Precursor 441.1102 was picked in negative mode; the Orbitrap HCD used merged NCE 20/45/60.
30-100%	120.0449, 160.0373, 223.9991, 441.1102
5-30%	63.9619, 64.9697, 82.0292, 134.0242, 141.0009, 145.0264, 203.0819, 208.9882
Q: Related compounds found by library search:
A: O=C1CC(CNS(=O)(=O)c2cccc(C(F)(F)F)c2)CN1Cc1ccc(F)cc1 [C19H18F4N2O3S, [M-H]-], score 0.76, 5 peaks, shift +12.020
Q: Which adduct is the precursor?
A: [M-H]-
Q: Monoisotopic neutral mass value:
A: 442.1174
Q: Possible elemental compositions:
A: C20H21F3N2O4S (+0.1 ppm), C16H20F2N8OS2 (+1.2 ppm), C14H17F2N10O3P (-3.6 ppm), C11H21ClFN10O4P (+3.9 ppm); 159 CHNOPSFCl formulas within 5 ppm
Q: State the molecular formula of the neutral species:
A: C20H21F3N2O4S
Q: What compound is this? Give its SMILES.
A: CCOc1ccc(N2CC(CNS(=O)(=O)c3ccccc3C(F)(F)F)CC2=O)cc1
